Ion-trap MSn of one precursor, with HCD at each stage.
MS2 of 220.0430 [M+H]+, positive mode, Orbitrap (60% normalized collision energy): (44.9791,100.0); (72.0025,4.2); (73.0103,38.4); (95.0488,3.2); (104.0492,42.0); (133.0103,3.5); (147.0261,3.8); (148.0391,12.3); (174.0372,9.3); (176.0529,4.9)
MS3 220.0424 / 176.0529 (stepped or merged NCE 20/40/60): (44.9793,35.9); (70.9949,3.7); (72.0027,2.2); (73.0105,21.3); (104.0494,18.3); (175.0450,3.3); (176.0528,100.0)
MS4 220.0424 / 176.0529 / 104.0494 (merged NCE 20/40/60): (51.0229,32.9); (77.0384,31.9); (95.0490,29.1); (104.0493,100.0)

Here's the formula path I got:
C11H10NO2S+, minus CO2 gives C10H10NS+
Molecular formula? C11H9NO2S
Annotated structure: Cc1csc(-c2ccc(C(=O)O)cc2)n1
Compound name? 4-(4-methyl-1,3-thiazol-2-yl)benzoic acid
